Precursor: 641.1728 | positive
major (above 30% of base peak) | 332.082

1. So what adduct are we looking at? [2M+Na]+
2. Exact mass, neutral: 309.0914
3. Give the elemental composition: C17H12FN3O2
4. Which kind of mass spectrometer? Bruker timsTOF Pro 2
5. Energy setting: 40 eV
6. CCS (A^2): 229.6
